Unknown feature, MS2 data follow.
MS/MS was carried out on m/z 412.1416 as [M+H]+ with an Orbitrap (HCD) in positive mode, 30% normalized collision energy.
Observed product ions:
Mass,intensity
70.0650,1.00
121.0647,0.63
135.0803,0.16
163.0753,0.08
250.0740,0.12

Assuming [M+H]+, what neutral mass results? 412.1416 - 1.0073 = 411.1343 Da.
Formula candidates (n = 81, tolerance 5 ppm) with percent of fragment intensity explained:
C20H18FN5O4 +0.1 ppm, 100%
C17H23Cl2N7O +0.5 ppm, 100%
C16H23F2NO9 +0.6 ppm, 100%
C21H22N3O4P -1.1 ppm, 100%
C22H22ClN3O3 -1.6 ppm, 100%
Both C22H22ClN3O3 and C20H18FN5O4 annotate the same product ions, yet the formula is C22H22ClN3O3 (-1.6 ppm, RDBE 13).
How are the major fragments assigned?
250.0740 C12H13ClN3O+, loss of C10H10O2
163.0753 C10H11O2+, loss of C12H12ClN3O
135.0803 C9H11O+, loss of C13H12ClN3O2
121.0647 C8H9O+, loss of C14H14ClN3O2
70.0650 C4H8N+, loss of C18H15ClN2O3; pyrrolinium (proline/pyrrolidine immonium)
Hit: 1-{2-[3-(3-CHLOROPHENYL)-1,2,4-OXADIAZOL-5-YL]PYRROLIDIN-1-YL}-3-(2-METHOXYPHENYL)PROPAN-1-ONE, C22H22ClN3O3, COc1ccccc1CCC(=O)N1CCCC1c1nc(-c2cccc(Cl)c2)no1
